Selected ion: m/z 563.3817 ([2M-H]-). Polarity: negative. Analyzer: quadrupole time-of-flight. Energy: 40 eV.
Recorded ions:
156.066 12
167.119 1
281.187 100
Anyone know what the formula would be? C15H26N2O3. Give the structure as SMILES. CC(C)C(CNC(=O)N1CCC(C2CC2)CC1)C(=O)O.
